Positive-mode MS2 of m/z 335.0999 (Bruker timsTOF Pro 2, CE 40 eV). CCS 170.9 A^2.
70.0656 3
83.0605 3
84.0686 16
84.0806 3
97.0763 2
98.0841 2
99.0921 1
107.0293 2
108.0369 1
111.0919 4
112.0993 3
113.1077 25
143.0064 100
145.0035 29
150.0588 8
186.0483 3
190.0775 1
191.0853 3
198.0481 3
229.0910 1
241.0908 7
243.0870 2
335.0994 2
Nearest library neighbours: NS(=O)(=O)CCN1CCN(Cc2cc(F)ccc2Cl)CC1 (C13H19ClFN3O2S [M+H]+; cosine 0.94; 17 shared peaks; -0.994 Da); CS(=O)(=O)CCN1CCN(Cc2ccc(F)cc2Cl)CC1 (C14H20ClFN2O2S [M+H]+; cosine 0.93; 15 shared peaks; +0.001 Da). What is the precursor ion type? [M+H]+. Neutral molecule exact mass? 334.0918. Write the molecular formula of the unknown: C14H20ClFN2O2S. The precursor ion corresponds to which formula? C14H21ClFN2O2S+. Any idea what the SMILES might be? CS(=O)(=O)CCN1CCN(Cc2ccc(Cl)c(F)c2)CC1.
